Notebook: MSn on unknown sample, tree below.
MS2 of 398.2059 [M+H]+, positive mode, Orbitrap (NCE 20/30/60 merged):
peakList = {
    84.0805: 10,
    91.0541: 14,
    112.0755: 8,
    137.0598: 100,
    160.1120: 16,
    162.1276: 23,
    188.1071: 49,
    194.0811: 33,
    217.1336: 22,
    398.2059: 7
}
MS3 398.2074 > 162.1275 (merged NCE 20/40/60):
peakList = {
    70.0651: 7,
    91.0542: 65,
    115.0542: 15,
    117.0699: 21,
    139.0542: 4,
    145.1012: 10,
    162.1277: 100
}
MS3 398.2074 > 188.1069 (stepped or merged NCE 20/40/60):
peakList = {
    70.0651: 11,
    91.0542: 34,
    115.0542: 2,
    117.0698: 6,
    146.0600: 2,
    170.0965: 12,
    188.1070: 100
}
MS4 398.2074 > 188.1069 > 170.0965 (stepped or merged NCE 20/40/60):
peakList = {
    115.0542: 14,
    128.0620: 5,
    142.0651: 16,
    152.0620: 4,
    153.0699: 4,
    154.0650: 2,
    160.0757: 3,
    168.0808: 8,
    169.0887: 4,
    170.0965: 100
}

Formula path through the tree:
C22H28N3O4+ -(C11H12N2O4)-> C11H16N+
C22H28N3O4+ -(C10H14N2O3)-> C12H14NO+ -(H2O)-> C12H12N+
Formula	C22H27N3O4
Smiles	COc1cc(CNC(=O)N2CCCC2Cc2ccccc2)ccc1OCC(N)=O
